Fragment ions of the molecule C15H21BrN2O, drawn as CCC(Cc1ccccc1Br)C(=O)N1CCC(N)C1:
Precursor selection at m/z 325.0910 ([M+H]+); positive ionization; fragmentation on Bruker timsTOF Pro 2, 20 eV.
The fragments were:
70.066:0.023 87.093:0.445 168.965:0.647 211.013:0.542 239.008:0.046 325.092:1.000
